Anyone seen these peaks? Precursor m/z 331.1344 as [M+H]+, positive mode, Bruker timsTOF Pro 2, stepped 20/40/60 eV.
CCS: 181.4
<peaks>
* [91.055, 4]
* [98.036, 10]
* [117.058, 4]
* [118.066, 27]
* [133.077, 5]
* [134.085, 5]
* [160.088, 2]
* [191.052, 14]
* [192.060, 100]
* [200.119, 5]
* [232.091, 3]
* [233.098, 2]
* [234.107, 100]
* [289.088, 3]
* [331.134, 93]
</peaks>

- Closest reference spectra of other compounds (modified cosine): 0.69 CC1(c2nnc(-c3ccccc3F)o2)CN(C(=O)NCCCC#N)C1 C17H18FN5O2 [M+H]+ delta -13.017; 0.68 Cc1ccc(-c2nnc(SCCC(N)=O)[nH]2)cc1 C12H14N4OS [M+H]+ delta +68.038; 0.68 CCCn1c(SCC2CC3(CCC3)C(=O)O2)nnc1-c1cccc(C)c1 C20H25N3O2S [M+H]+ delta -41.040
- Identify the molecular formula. C15H18N6OS
- Major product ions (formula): 234.107 C12H16N3S+, 232.091 C12H14N3S+, 200.119 C12H14N3+, 192.060 C9H10N3S+, 98.036 C3H4N3O+, 91.055 C7H7+
- Which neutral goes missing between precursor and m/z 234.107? C3H3N3O
- SMILES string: CCCn1c(SCc2nc(=O)[nH][nH]2)nnc1-c1cccc(C)c1
- Identify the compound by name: 5-({[5-(3-methylphenyl)-4-propyl-4H-1,2,4-triazol-3-yl]sulfanyl}methyl)-2,3-dihydro-1H-1,2,4-triazol-3-one
